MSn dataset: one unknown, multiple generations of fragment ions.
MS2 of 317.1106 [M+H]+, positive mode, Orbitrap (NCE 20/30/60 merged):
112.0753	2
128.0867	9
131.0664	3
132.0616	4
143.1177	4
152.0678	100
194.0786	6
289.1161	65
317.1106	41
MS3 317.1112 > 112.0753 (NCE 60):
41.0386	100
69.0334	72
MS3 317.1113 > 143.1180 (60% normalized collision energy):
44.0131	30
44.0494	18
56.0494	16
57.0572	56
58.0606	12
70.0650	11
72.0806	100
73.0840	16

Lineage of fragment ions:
C14H16F3N2O3+ -(C8H6F3NO2)-> C6H10NO+
formula	C14H15F3N2O3
smiles	c1(C(=O)N2CCC(C(F)(F)F)C2(C)C)ccnc(C(=O)O)c1
